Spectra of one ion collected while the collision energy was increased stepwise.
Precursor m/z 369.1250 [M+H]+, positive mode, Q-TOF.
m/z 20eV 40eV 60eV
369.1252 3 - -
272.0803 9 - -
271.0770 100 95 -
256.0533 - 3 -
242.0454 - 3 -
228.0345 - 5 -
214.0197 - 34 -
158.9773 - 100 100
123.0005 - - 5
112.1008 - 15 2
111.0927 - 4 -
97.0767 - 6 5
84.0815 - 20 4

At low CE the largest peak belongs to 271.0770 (C13H17Cl2N2+); by high CE, 158.9773 (C7H5Cl2+) is largest.
{"formula": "C17H22Cl2N4O", "smiles": "CCc1noc(C(C)N2CCN(Cc3ccc(Cl)c(Cl)c3)CC2)n1"}
